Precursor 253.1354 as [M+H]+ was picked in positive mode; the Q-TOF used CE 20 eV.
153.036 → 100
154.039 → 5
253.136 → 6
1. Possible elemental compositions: C13H17FN2O2 (+2.8 ppm), C6H14F2N8O (+9.0 ppm), C8H20N4O3S (+10.0 ppm); 12 CHNOPSFCl formulas within 10 ppm
2. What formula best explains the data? C13H17FN2O2
3. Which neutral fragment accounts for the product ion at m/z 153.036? C5H12N2
4. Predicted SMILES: O(C)c1ccc(C(=O)N2CCNC(C)C2)c(F)c1
